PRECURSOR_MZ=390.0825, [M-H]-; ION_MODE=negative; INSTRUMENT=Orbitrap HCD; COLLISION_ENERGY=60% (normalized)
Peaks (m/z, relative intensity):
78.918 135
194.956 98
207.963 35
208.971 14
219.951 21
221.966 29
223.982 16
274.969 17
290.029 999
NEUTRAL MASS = 391.0895
PRECURSOR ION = C18H21BrN3O2-
FRAGMENTS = 290.029 C13H13BrN3-; 207.963 C8H5BrN2-; 194.956 C7H4BrN2-; 78.918 Br-
NEUTRAL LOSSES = C5H8O2 (C5H8O2 (Boc group as isobutene + CO2)) to 290.029
DIAGNOSTIC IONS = 78.918 = bromide
FORMULA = C18H22BrN3O2
RDBE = 9
GROUPS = carbamate, benzene ring, piperidine, pyrrolidine, imidazole, aryl bromide
SMILES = CC(C)(C)OC(=O)N1C2CCC(C2)C1c1nc2ccc(Br)cc2[nH]1
